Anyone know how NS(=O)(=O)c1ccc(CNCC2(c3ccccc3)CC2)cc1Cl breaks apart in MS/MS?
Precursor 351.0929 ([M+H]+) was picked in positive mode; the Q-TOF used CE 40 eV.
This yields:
mass | 77.0393 | 91.0551 | 103.0548 | 115.0549 | 116.0626 | 129.0706 | 131.0859 | 140.0267
Height | 7 | 89 | 92 | 6 | 20 | 18 | 100 | 5
assignment | C6H5+ | C7H7+ | C8H7+ | C9H7+ | C9H8+ | C10H9+ | C10H11+ | C7H7ClN+
